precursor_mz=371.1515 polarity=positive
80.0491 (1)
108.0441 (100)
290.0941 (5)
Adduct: [M+H]+
Formula: C19H19FN4O3
Rdbe: 12
Name: 6-fluoro-3-(1-(1-methyl-1H-pyrrole-2-carbonyl)piperidin-4-yl)quinazoline-2,4(1H,3H)-dione
Smiles: Cn1cccc1C(=O)N1CCC(n2c(=O)[nH]c3ccc(F)cc3c2=O)CC1
Instrument: Orbitrap ID-X
Collision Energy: NCE 30
